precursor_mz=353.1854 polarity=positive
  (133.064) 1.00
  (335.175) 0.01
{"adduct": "[M+H]+", "formula": "C21H24N2O3", "rdbe": "11", "smiles": "COc1ccc(N2CC(CNC(=O)c3ccc(C)c(C)c3)CC2=O)cc1", "instrument": "Orbitrap ID-X", "collision_energy": "NCE 30%"}
